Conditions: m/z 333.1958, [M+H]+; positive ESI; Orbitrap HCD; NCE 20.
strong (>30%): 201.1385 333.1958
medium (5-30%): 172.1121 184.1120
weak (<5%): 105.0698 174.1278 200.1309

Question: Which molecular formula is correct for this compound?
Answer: C22H24N2O
Question: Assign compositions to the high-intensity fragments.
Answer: 201.1385 C13H17N2+, 184.1120 C13H14N+, 172.1121 C12H14N+, 105.0698 C8H9+
Question: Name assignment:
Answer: 1-(1-ETHYL-1,3,4,6-TETRAHYDRO-5H-AZEPINO[5,4,3-CD]INDOL-5-YL)-2-(2-METHYLPHENYL)-1-ETHANONE
Question: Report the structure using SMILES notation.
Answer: CCn1cc2c3c(cccc31)CN(C(=O)Cc1ccccc1C)CC2
